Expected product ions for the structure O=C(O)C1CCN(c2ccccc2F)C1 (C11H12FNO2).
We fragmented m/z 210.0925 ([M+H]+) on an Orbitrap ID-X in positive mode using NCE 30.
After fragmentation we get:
69.033, 118 = C4H5O+ | 122.040, 55 = C7H5FN+ | 124.056, 63 = C7H7FN+ | 162.072, 68 = C10H9FN+ | 164.087, 999 = C10H11FN+ | 174.072, 20 = C11H9FN+ | 192.082, 142 = C11H11FNO+ | 210.093, 177 = C11H13FNO2+
